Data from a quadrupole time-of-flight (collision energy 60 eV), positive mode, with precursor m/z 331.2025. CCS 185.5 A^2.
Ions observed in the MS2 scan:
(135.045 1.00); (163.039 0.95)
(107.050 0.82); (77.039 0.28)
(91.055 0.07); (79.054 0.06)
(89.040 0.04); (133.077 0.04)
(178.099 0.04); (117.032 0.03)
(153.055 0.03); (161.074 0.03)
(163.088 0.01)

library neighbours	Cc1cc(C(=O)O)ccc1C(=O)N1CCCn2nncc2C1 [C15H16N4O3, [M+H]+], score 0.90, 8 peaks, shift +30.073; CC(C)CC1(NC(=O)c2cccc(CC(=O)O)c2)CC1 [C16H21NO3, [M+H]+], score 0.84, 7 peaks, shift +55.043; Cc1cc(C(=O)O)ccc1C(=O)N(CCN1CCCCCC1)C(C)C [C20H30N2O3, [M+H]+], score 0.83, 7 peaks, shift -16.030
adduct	[M+H]+
candidate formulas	C19H26N2O3 (+2.7 ppm), C9H27FN8O2S (-2.9 ppm), C15H30F3O2P (+5.1 ppm), C12H23FN8O2 (+7.3 ppm), C14H24F2N6O (-8.3 ppm); 25 CHNOPSFCl formulas within 10 ppm
formula	C19H26N2O3
fragments	163.039 C9H7O3+; 135.045 C8H7O2+; 107.050 C7H7O+; 91.055 C7H7+; 77.039 C6H5+
diagnostic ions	77.039 = phenyl
rdbe	8
name	4-[(1-cyclohexylpyrrolidin-3-yl)carbamoyl]-3-methylbenzoic acid
smiles	Cc1cc(C(=O)O)ccc1C(=O)NC1CCN(C2CCCCC2)C1
